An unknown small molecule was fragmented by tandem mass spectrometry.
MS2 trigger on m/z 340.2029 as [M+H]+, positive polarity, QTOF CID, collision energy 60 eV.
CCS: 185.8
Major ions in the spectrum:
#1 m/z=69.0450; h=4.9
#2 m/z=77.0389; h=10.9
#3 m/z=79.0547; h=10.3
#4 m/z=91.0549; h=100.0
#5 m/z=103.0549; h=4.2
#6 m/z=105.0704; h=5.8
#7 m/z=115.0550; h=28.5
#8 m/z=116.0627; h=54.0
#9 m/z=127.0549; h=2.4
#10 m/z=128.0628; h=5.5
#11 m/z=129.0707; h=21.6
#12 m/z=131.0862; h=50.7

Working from [M+H]+: M = 340.2029 - 1.0073 = 339.1956 Da.
29 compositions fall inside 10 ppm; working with C20H25N3O2 (+2.8 ppm; RDBE 10).
Top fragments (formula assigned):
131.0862 C10H11+, loss of C10H15N3O2
129.0707 C10H9+, loss of C10H17N3O2
128.0628 C10H8+, loss of C10H18N3O2
116.0627 C9H8+, loss of C11H18N3O2
115.0550 C9H7+, loss of C11H19N3O2
105.0704 C8H9+, loss of C12H17N3O2
91.0549 C7H7+, loss of C13H19N3O2
79.0547 C6H7+, loss of C14H19N3O2
77.0389 C6H5+, loss of C14H21N3O2; phenyl
Candidate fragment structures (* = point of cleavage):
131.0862 *C1(c2cccc(C)c2)CC1
129.0707 *C1(c2cccc(C)c2)CC1
116.0627 *c1cccc(C2(*)CC2)c1
115.0550 *c1cccc(C2(*)CC2)c1
The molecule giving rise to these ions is n1cccn1CC1CC(O)C(NC(=O)C2(c3cccc(C)c3)CC2)C1 (C20H25N3O2).
